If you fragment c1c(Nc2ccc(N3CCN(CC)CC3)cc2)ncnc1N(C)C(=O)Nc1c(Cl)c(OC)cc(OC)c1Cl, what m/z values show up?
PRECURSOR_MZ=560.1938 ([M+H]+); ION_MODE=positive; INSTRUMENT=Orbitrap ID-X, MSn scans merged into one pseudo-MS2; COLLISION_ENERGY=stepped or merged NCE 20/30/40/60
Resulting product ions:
84.0806 7
112.0994 8
130.0650 7
185.1072 8
196.0867 7
201.1385 22
228.1493 57
239.1288 8
242.1397 17
269.1756 71
311.1975 14
313.2132 100
